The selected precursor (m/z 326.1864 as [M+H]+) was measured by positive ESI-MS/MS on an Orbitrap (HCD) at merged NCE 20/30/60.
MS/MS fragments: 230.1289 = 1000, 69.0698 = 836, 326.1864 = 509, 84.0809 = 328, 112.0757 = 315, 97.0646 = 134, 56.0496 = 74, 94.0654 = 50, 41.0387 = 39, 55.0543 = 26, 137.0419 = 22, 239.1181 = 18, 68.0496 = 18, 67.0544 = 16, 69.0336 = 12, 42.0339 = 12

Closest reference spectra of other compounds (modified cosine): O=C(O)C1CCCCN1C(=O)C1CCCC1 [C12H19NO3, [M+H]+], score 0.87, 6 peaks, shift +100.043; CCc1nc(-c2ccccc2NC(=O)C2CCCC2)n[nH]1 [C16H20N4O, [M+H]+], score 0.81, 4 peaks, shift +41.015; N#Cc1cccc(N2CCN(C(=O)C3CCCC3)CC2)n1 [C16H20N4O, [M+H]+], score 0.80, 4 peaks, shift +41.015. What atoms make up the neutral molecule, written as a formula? C19H23N3O2. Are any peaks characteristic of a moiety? 84.0809 = tetrahydropyridinium (piperidine type). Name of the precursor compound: 1-CYCLOPENTANECARBONYL-4-(5-PHENYL-1,2,4-OXADIAZOL-3-YL)PIPERIDINE. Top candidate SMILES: O=C(C1CCCC1)N1CCC(c2noc(-c3ccccc3)n2)CC1.
